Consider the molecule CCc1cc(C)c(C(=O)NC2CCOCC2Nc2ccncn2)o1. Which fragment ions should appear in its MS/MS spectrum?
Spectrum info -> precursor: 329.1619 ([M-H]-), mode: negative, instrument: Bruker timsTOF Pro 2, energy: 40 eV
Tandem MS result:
m/z 91.0547 <2>  94.0412 <47>  107.0486 <3>  109.0661 <44>  146.0699 <5>  146.0735 <4>  219.0895 <100>.
CCS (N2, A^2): 184.9
